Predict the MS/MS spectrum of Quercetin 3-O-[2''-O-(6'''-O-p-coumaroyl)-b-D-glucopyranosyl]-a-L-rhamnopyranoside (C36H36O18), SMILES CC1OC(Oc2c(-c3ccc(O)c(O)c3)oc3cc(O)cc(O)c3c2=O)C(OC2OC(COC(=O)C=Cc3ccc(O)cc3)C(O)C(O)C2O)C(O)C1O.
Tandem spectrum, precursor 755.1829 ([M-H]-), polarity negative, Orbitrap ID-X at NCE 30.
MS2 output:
{609.150, 17}|{301.035, 27}|{300.028, 100}|{299.019, 5}|{178.998, 12}
